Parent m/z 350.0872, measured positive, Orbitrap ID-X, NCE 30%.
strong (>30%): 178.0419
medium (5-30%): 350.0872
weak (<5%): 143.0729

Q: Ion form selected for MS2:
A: [M+H]+
Q: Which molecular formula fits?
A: C17H14ClF2N3O
Q: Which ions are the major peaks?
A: 178.0419 C10H9ClN+, 143.0729 C10H9N+
Q: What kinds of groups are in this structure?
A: amide; benzene ring; pyridine; indole; aryl chloride
Q: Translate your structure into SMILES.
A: O=C(NCCc1c[nH]c2ccc(Cl)cc12)C(F)(F)c1cccnc1
Q: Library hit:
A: N-[2-(5-chloro-1H-indol-3-yl)ethyl]-2,2-difluoro-2-(pyridin-3-yl)acetamide
